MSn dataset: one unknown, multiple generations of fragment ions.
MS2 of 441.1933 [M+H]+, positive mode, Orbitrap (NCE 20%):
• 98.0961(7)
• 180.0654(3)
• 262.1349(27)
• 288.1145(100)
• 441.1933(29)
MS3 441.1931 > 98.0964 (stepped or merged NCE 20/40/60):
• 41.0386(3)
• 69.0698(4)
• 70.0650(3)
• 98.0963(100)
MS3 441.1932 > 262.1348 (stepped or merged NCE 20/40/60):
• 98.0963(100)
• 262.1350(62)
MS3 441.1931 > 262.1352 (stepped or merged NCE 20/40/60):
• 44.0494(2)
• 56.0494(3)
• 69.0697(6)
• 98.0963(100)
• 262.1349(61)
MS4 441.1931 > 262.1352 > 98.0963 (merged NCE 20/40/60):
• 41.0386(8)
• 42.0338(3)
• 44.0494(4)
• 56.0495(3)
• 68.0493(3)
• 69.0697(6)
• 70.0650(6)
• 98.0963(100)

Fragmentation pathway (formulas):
C23H26FN4O4+ -(C17H14FN3O4)-> C6H12N+
C23H26FN4O4+ -(C9H9NO3)-> C14H17FN3O+ -(C8H5FN2O)-> C6H12N+
1. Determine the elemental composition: C23H25FN4O4
2. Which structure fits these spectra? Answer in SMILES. COc1ccc(NC(=O)N2CCC(Cn3cnc4cc(F)ccc4c3=O)CC2)c(OC)c1
